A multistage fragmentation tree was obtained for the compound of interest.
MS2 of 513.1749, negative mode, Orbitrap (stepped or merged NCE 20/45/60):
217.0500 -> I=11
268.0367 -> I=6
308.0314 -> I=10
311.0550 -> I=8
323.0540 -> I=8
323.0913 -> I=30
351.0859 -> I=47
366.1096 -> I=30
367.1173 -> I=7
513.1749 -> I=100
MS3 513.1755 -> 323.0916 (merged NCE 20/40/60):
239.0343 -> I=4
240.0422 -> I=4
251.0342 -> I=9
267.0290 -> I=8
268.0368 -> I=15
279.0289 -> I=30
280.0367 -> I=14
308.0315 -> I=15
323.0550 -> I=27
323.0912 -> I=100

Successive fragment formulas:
C27H29O10- -(C8H14O5)-> C19H15O5-
Q: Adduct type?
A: [M-H]-
Q: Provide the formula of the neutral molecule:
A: C27H30O10
Q: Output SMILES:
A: COc1ccc(-c2oc3c(CC=C(C)C)c(O)cc(O)c3c(=O)c2OC2OC(C)C(O)C(O)C2O)cc1
Q: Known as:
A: Baohuoside I
Q: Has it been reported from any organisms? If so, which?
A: Epimedium sagittatum, Epimedium pubescens, Epimedium acuminatum, Epimedium sempervirens and 7 more
